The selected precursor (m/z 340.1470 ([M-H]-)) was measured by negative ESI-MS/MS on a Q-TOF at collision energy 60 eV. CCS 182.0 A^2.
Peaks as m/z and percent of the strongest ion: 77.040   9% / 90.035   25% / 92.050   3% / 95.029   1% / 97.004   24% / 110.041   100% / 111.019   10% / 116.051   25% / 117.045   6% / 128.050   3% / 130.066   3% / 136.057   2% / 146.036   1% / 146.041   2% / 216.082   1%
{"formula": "C19H20FN3O2", "smiles": "CC(NC(=O)NC1CCN(c2ccccc2F)C1=O)c1ccccc1"}
